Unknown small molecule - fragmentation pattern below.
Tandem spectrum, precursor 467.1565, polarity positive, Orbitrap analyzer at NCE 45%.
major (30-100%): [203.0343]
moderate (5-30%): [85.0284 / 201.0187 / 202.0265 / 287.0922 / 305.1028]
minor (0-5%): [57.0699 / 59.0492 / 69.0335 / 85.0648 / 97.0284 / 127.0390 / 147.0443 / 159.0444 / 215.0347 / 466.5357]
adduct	[M+H]+
neutral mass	466.1475
precursor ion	C22H27O11+
fragments	305.1028 C16H17O6+, 203.0343 C11H7O4+, 201.0187 C11H5O4+
neutral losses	C6H10O5 (an anhydrohexose) to 305.1028
diagnostic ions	57.0699 = butyl cation
formula	C22H26O11
rdbe	10
class	Coumarins and derivatives / Furanocoumarins
groups	alcohol; glycoside; benzene ring; furan
smiles	c12cc3occc3c(OCC(O)C(C)(C)OC3OC(CO)C(O)C(O)C3O)c1ccc(=O)o2
